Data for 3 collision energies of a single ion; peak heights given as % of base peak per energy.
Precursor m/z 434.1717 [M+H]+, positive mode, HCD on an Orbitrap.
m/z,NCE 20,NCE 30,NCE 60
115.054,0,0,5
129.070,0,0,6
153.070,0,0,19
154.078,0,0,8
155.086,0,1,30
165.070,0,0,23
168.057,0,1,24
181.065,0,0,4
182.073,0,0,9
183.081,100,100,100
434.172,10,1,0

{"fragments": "183.081 C13H11O+; 168.057 C12H8O+; 165.070 C13H9+; 155.086 C12H11+; 153.070 C12H9+", "formula": "C24H23N3O5", "smiles": "c1cc(OC(=O)N2CCN(Cc3cccc(Oc4ccccc4)c3)CC2)ccc1[N+](=O)[O-]"}
